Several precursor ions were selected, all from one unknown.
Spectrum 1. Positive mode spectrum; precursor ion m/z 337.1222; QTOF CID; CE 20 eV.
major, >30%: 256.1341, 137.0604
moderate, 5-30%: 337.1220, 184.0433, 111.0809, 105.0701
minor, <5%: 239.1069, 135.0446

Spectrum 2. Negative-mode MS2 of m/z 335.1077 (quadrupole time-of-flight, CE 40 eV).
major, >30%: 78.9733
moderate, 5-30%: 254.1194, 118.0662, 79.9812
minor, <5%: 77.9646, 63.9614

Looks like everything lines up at 336.1149 from 337.1222 as [M+H]+; 336.1150 from 335.1077 as [M-H]- neutral.
Formula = C16H20N2O4S
Fragments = from the [M-H]- precursor, 254.1194 C16H16NO2-; 118.0662 C8H8N-; 79.9812 H2NO2S-; 78.9733 HNO2S-; 63.9614 O2S-
Smiles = NS(=O)(=O)Cc1ccc(CNC(=O)c2c(C)oc(C)c2C)cc1
